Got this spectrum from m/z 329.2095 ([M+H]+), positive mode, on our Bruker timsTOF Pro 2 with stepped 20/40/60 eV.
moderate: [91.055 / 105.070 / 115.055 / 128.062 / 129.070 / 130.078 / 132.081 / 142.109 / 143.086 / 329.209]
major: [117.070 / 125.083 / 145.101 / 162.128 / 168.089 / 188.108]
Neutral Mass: 328.2012
Precursor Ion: C17H25N6O+
Fragments: 188.108 C12H14NO+, 168.089 C6H10N5O+, 162.128 C11H16N+, 145.101 C11H13+, 125.083 C5H9N4+, 117.070 C9H9+, 115.055 C9H7+, 91.055 C7H7+
Diagnostic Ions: 91.055 = benzyl/tropylium
Formula: C17H24N6O
Rdbe: 9
Groups: aniline nitrogen, urea, benzene ring
Smiles: CCC1c2ccccc2CCN1C(=O)NCc1nnc(N(C)C)[nH]1
